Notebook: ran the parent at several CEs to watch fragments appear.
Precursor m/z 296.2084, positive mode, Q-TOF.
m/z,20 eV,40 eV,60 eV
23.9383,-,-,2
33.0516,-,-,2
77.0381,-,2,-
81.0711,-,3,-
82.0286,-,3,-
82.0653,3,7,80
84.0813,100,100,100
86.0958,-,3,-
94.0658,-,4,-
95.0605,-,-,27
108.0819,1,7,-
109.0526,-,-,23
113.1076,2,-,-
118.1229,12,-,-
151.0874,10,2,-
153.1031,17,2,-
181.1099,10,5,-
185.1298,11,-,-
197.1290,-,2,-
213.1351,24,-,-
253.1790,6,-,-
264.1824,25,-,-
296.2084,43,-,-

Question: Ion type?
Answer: [M+H]+
Question: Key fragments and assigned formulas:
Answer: 264.1824 C13H22N5O+, 213.1351 C9H17N4O2+, 118.1229 C6H16NO+, 109.0526 C4H5N4+, 84.0813 C5H10N+, 82.0653 C5H8N+
Question: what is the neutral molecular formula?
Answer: C14H25N5O2
Question: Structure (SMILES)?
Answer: COCC(NC(=O)c1cn(C2CCNCC2)nn1)C(C)C
